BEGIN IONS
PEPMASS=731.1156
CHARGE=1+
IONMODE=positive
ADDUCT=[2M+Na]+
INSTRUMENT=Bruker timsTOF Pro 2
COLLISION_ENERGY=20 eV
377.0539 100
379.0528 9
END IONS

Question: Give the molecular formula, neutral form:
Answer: C19H12F2N2OS
